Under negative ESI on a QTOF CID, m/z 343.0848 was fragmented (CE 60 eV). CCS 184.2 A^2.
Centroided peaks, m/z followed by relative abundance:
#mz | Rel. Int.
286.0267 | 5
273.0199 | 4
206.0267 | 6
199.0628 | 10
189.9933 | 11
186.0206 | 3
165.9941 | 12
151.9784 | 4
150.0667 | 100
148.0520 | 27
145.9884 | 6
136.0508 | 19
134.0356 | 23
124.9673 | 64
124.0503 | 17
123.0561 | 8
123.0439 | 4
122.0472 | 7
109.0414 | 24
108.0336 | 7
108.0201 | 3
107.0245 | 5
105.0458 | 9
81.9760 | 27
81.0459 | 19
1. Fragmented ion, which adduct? [M-H]-
2. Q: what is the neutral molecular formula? C14H15F3N4OS
3. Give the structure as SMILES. Cc1nc(O)cc(N2CCC(c3nc(C(F)(F)F)cs3)CC2)n1
